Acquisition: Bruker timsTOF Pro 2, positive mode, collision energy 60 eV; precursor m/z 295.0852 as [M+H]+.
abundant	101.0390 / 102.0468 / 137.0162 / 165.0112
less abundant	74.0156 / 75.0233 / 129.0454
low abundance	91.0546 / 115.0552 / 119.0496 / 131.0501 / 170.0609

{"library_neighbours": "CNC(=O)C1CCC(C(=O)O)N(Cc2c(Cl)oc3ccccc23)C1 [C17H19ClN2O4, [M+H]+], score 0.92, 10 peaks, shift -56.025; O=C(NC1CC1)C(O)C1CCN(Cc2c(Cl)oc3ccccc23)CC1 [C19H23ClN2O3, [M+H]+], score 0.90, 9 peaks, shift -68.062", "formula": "C14H15ClN2O3", "rdbe": "8", "smiles": "OC1CC(C(N)=O)N(Cc2c(Cl)oc3ccccc23)C1"}
